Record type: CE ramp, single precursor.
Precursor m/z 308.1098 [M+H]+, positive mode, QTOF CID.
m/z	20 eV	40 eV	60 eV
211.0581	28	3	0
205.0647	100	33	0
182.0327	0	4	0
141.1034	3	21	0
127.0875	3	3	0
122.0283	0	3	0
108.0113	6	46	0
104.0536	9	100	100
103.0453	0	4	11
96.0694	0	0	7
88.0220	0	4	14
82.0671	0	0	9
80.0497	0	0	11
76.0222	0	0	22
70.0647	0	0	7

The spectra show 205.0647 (C7H13N2O3S+) as the strongest signal at low energy, with 104.0536 (C4H10NS+) taking its place at high energy.
{"fragments": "211.0581 C6H15N2O2S2+, 205.0647 C7H13N2O3S+, 141.1034 C7H13N2O+, 108.0113 C2H6NO2S+, 104.0536 C4H10NS+, 103.0453 C4H9NS+, 88.0220 C3H6NS+, 80.0497 C5H6N+", "formula": "C11H21N3O3S2", "smiles": "C=C(C)CNC(=O)NCCS(=O)(=O)N1CCSCC1"}
